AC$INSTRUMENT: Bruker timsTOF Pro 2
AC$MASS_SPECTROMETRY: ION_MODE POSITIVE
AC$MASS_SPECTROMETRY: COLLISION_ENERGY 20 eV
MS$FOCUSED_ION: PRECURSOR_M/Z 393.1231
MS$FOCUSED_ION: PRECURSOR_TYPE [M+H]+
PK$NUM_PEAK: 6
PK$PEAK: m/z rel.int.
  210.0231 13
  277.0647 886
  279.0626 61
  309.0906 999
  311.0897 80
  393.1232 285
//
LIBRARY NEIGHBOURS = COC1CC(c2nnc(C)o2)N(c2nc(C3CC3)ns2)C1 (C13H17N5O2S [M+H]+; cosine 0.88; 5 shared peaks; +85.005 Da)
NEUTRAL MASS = 392.1154
CANDIDATE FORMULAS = C17H20N4O5S (+1.0 ppm), C14H18F2N4O7 (+3.7 ppm), C23H15F3N2O (+5.5 ppm), C13H21F4N2O5P (+8.7 ppm); 161 CHNOPSFCl formulas within 10 ppm
FORMULA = C17H20N4O5S
FRAGMENTS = 309.0906 C14H17N2O4S+, 277.0647 C13H13N2O3S+
RDBE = 10
SMILES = C1CNC(=O)c2cc(S(=O)(=O)N3CC(OC)CC3c3nc(C)no3)ccc21
